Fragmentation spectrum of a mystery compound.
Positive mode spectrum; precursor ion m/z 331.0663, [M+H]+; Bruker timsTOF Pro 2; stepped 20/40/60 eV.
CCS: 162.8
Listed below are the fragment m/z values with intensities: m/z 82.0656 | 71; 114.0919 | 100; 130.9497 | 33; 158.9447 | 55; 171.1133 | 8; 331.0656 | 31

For [M+H]+ the neutral molecule weighs 331.0663 - 1.0073 = 330.0590.
Allowing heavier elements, C13H19BrN2O3 fits at +3.4 ppm (RDBE 5).
How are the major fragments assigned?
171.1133 C8H15N2O2+, loss of C5H5BrO
158.9447 C5H4BrO+, loss of C8H16N2O2
130.9497 C4H4Br+, loss of C9H16N2O3
114.0919 C6H12NO+, loss of C7H8BrNO2
82.0656 C5H8N+, loss of C8H12BrNO3
Annotated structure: (2S,4S)-N-[(5-bromofuran-2-yl)methyl]-4-methoxy-N,1-dimethylpyrrolidine-2-carboxamide (C13H19BrN2O3), COC1CC(C(=O)N(C)Cc2ccc(Br)o2)N(C)C1
Some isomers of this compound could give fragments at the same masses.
